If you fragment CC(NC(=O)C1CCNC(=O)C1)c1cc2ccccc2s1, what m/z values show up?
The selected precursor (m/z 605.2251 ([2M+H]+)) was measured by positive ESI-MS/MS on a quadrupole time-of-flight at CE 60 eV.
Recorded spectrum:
above 30% of base peak | 161.043
5-30% | 126.056 128.063
below 5% | 143.082
